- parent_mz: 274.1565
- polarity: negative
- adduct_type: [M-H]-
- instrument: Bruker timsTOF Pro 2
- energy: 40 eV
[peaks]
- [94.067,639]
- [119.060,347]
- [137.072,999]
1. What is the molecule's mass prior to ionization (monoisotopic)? 275.1634
2. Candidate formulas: C15H21N3O2 (+1.5 ppm), C12H22FN3O3 (-2.7 ppm), C13H26NO3P (-4.6 ppm), C14H26ClNO2 (-5.2 ppm), C8H18FN9O (+7.1 ppm); 8 CHNOPSFCl formulas within 10 ppm
3. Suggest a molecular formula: C15H21N3O2
4. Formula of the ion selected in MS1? C15H20N3O2-
5. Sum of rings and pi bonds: 7
6. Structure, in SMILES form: C12CCCCC1NC(=O)CN2C(=O)c1[nH]c(C)cc1C
7. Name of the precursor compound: 4-(3,5-dimethyl-1H-pyrrole-2-carbonyl)-decahydroquinoxalin-2-one
